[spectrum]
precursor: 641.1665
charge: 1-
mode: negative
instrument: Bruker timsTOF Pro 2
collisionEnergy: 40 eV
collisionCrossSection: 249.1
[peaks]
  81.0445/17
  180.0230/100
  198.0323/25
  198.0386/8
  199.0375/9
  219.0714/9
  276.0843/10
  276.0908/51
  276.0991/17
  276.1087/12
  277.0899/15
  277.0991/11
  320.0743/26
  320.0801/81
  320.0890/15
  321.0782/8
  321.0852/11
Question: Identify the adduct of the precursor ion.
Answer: [2M-H]-
Question: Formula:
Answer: C15H16ClN3O3
Question: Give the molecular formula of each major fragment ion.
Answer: 320.0801 C15H15ClN3O3-, 276.0908 C14H15ClN3O-, 180.0230 C9H7ClNO-, 81.0445 C4H5N2-
Question: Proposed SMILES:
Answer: Cc1cnn(CC(=O)N(CC(=O)O)Cc2ccc(Cl)cc2)c1
